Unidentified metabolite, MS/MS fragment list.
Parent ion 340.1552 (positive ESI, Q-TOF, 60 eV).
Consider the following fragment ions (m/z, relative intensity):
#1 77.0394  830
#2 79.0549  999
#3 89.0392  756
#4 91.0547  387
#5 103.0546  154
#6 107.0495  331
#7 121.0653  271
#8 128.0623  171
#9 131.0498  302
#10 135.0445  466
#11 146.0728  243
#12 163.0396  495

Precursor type [M+H]+; M(neutral) = 340.1552 - 1.0073 = 339.1479 Da.
Formula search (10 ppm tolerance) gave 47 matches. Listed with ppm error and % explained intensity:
C13H21N7O2S +0.5 ppm, 100%
C17H22FNO5 -0.8 ppm, 100%
C20H21NO4 +2.6 ppm, 100%
Coverage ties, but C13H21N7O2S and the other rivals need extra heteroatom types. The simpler C20H21NO4 is right (+2.6 ppm; RDBE 11).
Fragment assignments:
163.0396 C9H7O3+, loss of C11H15NO
135.0445 C8H7O2+, loss of C12H15NO2
89.0392 C7H5+, loss of C13H17NO4
79.0549 C6H7+, loss of C14H15NO4
77.0394 C6H5+, loss of C14H17NO4; phenyl
Which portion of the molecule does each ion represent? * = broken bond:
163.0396 *C(=O)c1cccc(CC(=O)O)c1
135.0445 *c1cccc(CC(=O)O)c1
89.0392 *Cc1cccc(*)c1
Correct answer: COc1cccc(C2CCCN2C(=O)c2cccc(CC(=O)O)c2)c1 with formula C20H21NO4
